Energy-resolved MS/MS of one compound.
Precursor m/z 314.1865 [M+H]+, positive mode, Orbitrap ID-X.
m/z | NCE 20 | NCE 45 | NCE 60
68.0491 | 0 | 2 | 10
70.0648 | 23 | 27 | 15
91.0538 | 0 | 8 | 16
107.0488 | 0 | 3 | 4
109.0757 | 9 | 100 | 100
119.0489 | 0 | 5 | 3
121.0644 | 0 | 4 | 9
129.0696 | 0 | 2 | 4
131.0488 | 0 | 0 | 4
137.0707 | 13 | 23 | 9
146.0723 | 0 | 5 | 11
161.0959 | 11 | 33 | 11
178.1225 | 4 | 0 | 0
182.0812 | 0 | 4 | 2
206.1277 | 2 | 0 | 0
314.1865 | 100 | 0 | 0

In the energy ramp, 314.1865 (C18H24N3O2+) starts as the base peak and 109.0757 (C6H9N2+) ends as it.
What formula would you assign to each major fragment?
161.0959 C11H13O+; 137.0707 C7H9N2O+; 109.0757 C6H9N2+; 91.0538 C7H7+; 70.0648 C4H8N+
What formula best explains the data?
C18H23N3O2
2D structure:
COc1ccc(C2CCCN2C(=O)Cc2c(C)n[nH]c2C)cc1
